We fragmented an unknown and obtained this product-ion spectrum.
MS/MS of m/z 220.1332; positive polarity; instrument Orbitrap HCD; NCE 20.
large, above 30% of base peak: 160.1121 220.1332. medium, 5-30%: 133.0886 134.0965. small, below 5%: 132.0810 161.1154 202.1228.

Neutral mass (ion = [M+H]+): 220.1332 - 1.0073 = 219.1259 Da.
3 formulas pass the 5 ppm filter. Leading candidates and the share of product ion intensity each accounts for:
C13H17NO2 0.0 ppm, 98%
C6H17N7S -3.2 ppm, 0%
C8H18ClN5 +3.9 ppm, 0%
Result: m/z 160.1121 explained (C11H14N+, C13H17NO2); not explained (C6H17N7S).
Formula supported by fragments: C13H17NO2, 0.0 ppm, RDBE 6.
Here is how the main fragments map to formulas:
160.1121 C11H14N+, loss of acetic acid (C2H4O2)
134.0965 C9H12N+, loss of C4H6O2
133.0886 C9H11N+, loss of C4H7O2
Bond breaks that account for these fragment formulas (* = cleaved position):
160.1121 *C(C)N1CCCc2ccccc21
134.0965 *N1CCCc2ccccc21
133.0886 *N1CCCc2ccccc21
Final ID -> CC(CC(=O)O)N1CCCc2ccccc21 | C13H17NO2
